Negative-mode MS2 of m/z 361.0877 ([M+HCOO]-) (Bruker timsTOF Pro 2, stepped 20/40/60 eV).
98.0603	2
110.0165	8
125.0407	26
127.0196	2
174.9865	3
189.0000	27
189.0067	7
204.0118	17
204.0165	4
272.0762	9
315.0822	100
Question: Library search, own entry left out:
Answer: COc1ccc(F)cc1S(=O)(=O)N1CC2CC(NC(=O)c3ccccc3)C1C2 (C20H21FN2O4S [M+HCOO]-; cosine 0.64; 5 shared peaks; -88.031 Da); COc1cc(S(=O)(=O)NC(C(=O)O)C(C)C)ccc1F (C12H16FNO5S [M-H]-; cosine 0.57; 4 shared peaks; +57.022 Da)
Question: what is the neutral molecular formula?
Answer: C13H17FN2O4S
Question: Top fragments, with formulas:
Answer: 315.0822 C13H16FN2O4S-, 272.0762 C12H15FNO3S-, 125.0407 C7H6FO-
Question: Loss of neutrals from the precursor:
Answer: CH2O2 (formic acid from the adduct) to 315.0822
Question: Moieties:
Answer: amide, methoxy, sulfonamide, benzene ring, pyrrolidine, aryl fluoride
Question: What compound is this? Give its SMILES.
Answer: COc1cc(S(=O)(=O)N2CC(C)C(C(N)=O)C2)ccc1F
